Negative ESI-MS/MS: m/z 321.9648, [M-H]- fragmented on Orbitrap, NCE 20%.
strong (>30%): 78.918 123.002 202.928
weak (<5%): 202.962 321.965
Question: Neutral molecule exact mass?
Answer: 322.9728
Question: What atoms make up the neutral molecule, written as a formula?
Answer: C12H10BrN3OS
Question: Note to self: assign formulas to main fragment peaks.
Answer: 202.928 C5H4BrN2S-; 123.002 C5H3N2S-; 78.918 Br-
Question: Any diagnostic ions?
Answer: 78.918 = bromide
Question: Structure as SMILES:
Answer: O=C(NN=Cc1ccc(Br)s1)Nc1ccccc1
